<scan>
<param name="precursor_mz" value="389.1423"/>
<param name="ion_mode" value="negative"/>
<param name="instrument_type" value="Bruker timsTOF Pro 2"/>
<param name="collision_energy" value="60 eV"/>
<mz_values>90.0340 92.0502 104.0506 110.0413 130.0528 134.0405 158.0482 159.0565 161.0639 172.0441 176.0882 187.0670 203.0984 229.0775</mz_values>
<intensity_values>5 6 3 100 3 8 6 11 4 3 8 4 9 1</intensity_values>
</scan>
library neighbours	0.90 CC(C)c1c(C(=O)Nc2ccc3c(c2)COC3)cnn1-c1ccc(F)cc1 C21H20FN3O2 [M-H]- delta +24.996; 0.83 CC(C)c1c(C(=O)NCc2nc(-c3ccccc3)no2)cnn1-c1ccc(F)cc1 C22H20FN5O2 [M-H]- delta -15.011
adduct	[M-H]-
neutral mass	390.1492
candidate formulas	C11H24F2N6O5S (-0.3 ppm), C22H19FN4O2 (+1.0 ppm), C13H28ClFN4O4S (-2.1 ppm), C10H28ClN8O2PS (+3.5 ppm), C12H23FN10S2 (-9.4 ppm); 126 CHNOPSFCl formulas within 10 ppm
formula	C22H19FN4O2
fragments	203.0984 C12H12FN2-, 187.0670 C11H8FN2-, 159.0565 C9H7N2O-, 158.0482 C9H6N2O-, 130.0528 C8H6N2-, 92.0502 C6H6N-, 90.0340 C6H4N-
smiles	CC(C)c1c(C(=O)Nc2ccc(-c3cnco3)cc2)cnn1-c1ccc(F)cc1
